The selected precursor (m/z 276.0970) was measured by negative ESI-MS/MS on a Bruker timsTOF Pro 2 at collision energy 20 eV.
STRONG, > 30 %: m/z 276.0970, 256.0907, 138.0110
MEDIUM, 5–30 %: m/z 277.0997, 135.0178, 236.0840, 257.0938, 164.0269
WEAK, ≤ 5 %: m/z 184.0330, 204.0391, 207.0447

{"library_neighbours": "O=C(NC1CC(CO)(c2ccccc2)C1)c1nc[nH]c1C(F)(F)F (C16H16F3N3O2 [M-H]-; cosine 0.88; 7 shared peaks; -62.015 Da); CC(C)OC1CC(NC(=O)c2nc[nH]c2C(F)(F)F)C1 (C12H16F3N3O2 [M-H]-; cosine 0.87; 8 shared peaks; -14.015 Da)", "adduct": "[M-H]-", "neutral_mass": "277.1038", "candidate_formulas": "C12H18F2NO2P (-0.2 ppm), C11H14F3N3O2 (+1.7 ppm), C9H19F3NO3P (-4.3 ppm), C6H15ClF3N7 (+4.8 ppm), C10H19ClF3NO2 (-4.9 ppm); 20 CHNOPSFCl formulas within 10 ppm", "formula": "C11H14F3N3O2", "precursor_ion": "C11H13F3N3O2-", "fragments": "256.0907 C11H12F2N3O2-, 236.0840 C11H11FN3O2-, 164.0269 C7H3FN3O-, 138.0110 C5HFN3O-, 135.0178 C4H2F3N2-", "groups": "amide; imidazole; trifluoromethyl", "smiles": "CCOC1CC(NC(=O)c2nc[nH]c2C(F)(F)F)C1", "name": "N-[(1s,3s)-3-ethoxycyclobutyl]-5-(trifluoromethyl)-1H-imidazole-4-carboxamide"}
